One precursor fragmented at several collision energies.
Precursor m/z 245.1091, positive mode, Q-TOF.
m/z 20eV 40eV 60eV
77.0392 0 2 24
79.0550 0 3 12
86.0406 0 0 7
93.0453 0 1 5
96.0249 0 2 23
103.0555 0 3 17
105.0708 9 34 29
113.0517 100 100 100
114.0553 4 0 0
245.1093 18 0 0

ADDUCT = [M+H]+
FRAGMENTS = 113.0517 C5H6FN2+, 96.0249 C5H3FN+
FORMULA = C14H13FN2O
SMILES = CC(C(=O)Nc1ccncc1F)c1ccccc1
